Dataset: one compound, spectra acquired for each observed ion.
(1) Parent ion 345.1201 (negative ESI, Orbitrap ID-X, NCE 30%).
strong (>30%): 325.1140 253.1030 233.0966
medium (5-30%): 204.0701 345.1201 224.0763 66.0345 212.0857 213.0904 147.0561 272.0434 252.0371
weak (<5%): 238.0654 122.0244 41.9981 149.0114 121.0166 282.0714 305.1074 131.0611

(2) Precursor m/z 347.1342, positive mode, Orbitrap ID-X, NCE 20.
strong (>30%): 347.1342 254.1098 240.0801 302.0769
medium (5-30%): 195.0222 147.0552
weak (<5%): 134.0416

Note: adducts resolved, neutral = 346.1274 from 345.1201 as [M-H]-; 346.1269 from 347.1342 as [M+H]+.
Composition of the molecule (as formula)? C14H20F2N4O2S
Product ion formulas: from the [M-H]- precursor, 325.1140 C14H18FN4O2S-; 212.0857 C9H14N3OS-; 204.0701 C11H9FN2O-; 147.0561 C8H7N2O-; 66.0345 C4H4N-
Structure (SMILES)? CN=S(=O)(c1ccc(NC(=O)N2CCC(F)(F)C2)cc1)N(C)C
